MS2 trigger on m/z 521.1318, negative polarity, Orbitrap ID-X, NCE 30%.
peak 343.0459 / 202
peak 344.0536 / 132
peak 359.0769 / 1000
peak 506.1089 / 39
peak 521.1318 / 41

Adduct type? [M-H]-
Formulas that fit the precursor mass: C21H27FO14 (+1.1 ppm), C24H26O13 (+3.3 ppm), C18H27FN6O7S2 (+4.6 ppm); 284 CHNOPSFCl formulas within 5 ppm
Q: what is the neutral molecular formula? C24H26O13
Peak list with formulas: 359.0769 C18H15O8-; 344.0536 C17H12O8-; 343.0459 C17H11O8-
Chemical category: Phenylpropanoids and polyketides / Isoflavonoids
Which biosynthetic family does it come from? Shikimates and Phenylpropanoids / Isoflavonoids / Isoflavones
Which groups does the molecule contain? phenol, alcohol, methoxy, glycoside, benzene ring
Predicted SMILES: COc1cc(-c2coc3cc(OC4OC(CO)C(O)C(O)C4O)c(OC)c(O)c3c2=O)cc(O)c1OC
Name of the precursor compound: Iridin
Source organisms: Iris domestica, Iris tectorum and others
